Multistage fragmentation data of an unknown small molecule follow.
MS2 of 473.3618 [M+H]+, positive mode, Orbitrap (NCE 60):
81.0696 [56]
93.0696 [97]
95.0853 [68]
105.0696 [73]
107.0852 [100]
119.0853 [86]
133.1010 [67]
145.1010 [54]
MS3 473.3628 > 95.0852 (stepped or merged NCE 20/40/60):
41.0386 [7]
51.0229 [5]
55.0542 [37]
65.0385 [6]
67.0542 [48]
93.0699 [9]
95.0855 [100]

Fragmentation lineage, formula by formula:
C30H49O4+ -(C23H38O4)-> C7H11+
- Chemical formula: C30H48O4
- Chemical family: Steroids and steroid derivatives / Cucurbitacins
- Structure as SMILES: CC(C(O)C=CC(C)(C)O)C1CCC2(C)C3C(=O)C=C4C(CCC(O)C4(C)C)C3(C)CCC12C
